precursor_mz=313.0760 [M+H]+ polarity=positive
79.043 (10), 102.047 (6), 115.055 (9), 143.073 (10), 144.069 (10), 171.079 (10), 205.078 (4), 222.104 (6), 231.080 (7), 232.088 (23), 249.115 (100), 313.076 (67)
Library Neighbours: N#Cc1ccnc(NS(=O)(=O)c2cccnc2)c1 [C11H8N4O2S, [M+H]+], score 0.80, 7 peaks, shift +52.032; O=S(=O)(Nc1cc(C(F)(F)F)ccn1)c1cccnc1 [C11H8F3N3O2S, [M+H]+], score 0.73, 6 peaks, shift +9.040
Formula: C15H12N4O2S
Fragments: 79.043 C5H5N+
Smiles: O=S(=O)(Nc1ccc(-c2ccccc2)nn1)c1cccnc1
Instrument: Bruker timsTOF Pro 2
Collision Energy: stepped 20/40/60 eV
Ccs: 180.2
